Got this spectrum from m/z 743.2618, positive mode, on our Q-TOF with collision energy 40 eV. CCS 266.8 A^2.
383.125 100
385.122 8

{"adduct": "[2M+Na]+", "formula": "C18H21ClN4O2"}
